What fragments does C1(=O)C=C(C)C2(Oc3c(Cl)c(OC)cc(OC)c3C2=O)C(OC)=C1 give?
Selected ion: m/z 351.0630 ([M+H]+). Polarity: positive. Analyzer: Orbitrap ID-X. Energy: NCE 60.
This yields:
High [> 30 %]: 265.0267 [C13H10ClO4+]	277.9983 [C13H7ClO5+]	293.0218 [C14H10ClO5+]	321.0167 [C15H10ClO6+] | Mid [5–30 %]: 250.0032 [C12H7ClO4+]	276.0191 [C14H9ClO4+]	291.0427 [C15H12ClO4+]	305.9932
